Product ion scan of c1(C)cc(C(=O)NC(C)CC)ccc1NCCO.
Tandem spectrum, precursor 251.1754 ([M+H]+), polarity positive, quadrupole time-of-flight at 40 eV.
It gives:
79.054 5
91.055 13
93.057 5
106.066 15
107.073 26
108.081 14
117.058 19
118.065 12
119.074 42
122.061 5
132.081 6
134.060 8
134.097 42
160.076 5
177.103 6
178.087 100
CCS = 165.3
